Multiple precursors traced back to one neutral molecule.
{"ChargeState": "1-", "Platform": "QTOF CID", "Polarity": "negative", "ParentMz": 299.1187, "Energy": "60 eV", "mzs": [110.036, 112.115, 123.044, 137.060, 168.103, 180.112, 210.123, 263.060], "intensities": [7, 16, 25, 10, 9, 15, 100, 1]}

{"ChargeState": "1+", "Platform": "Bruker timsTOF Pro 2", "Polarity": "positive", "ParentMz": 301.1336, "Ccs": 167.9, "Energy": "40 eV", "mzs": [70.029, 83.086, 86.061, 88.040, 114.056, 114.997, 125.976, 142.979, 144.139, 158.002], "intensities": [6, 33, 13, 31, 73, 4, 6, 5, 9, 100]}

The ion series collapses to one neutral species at 300.1260 from 299.1187 as [M-H]-, 300.1263 from 301.1336 as [M+H]+.
1. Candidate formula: C12H20N4O3S
2. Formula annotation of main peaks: from the [M-H]- precursor, 168.103 C9H14NO2-, 137.060 C8H9O2-, 123.044 C7H7O2-, 112.115 C7H14N-
3. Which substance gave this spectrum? N-(5-methoxy-1,3,4-thiadiazol-2-yl)-3-(2-methylpropyl)morpholine-4-carboxamide
4. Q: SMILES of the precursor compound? COc1nnc(NC(=O)N2CCOCC2CC(C)C)s1
